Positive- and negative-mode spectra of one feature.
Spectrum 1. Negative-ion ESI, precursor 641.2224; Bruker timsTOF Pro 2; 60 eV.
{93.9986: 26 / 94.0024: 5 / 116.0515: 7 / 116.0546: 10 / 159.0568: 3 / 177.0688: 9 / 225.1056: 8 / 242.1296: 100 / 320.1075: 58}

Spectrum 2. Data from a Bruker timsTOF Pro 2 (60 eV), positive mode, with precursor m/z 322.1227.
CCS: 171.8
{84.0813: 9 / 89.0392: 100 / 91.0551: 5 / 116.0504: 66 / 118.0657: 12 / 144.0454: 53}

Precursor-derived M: 321.1148 from 641.2224 as [2M-H]-, 321.1154 from 322.1227 as [M+H]+.
1. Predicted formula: C15H19N3O3S
2. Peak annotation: from the [2M-H]- precursor, 320.1075 C15H18N3O3S-; 242.1296 C14H16N3O-; 177.0688 C6H13N2O2S-; 116.0546 C5H10NS-; 93.9986 CH4NO2S-
3. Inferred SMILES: CS(=O)(=O)N1CCCC(NC(=O)c2cc3ccccc3[nH]2)C1
